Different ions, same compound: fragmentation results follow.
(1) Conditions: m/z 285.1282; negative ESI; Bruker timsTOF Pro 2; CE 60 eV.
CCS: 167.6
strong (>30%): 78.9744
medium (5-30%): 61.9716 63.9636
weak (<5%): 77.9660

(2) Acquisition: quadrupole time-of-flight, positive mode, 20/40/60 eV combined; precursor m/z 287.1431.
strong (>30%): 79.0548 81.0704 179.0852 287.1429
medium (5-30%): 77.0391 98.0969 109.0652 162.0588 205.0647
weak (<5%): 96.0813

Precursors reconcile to 286.1355 from 285.1282 as [M-H]-; 286.1358 from 287.1431 as [M+H]+.
1. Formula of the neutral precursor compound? C13H22N2O3S
2. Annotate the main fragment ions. from the [M+H]+ precursor, 179.0852 C6H15N2O2S+, 162.0588 C6H12NO2S+, 109.0652 C7H9O+, 81.0704 C6H9+, 79.0548 C6H7+
3. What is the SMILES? NS(=O)(=O)CC1CCCN(C(=O)C2CC2C2CC2)C1
